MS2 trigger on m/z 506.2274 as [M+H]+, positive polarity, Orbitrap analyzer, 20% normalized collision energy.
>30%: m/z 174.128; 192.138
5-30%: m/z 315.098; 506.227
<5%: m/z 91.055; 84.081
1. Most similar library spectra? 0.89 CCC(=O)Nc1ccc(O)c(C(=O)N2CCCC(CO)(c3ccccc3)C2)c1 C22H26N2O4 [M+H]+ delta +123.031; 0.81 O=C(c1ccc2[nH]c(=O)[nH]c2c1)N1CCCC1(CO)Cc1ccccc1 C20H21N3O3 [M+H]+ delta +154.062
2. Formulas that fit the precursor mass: C18H37F2N5O5S2 (-0.6 ppm), C14H33F6N9S2 (-0.7 ppm), C28H31N3O6 (-2.3 ppm), C22H45Cl2NO3S2 (-3.3 ppm), C20H40FNO8S2 (+4.3 ppm); 124 CHNOPSFCl formulas within 5 ppm
3. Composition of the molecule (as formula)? C28H31N3O6
4. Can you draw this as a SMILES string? COC(=O)C1=C(C)NC(C)=C(C(=O)OC2CCCN(Cc3ccccc3)C2)C1c1cccc([N+](=O)[O-])c1
5. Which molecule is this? Benidipine
